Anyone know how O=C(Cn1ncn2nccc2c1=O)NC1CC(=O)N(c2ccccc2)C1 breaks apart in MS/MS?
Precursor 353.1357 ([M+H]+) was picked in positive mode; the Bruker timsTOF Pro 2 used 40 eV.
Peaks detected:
strong (>30%): 160.0763
medium (5-30%): 149.0467 132.0815 104.0508
weak (<5%): 230.1053 203.1184 202.1096 117.0582 95.0251
Ion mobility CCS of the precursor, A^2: 182.9
